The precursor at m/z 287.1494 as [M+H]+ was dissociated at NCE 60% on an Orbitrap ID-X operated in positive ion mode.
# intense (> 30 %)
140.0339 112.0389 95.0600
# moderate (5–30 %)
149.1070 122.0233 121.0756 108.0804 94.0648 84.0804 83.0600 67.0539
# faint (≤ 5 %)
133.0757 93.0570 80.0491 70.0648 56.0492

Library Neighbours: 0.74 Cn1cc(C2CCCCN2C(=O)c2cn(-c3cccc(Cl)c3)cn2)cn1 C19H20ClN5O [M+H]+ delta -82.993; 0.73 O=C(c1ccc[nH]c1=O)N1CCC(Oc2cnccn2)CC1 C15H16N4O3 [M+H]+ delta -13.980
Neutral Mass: 286.1430
Formula: C15H18N4O2
Precursor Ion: C15H19N4O2+
Diagnostic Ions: 84.0804 = tetrahydropyridinium (piperidine type)
Rdbe: 9
Smiles: c1ccc(C(=O)N2CCCCC2c2ccnn2C)c(=O)[nH]1
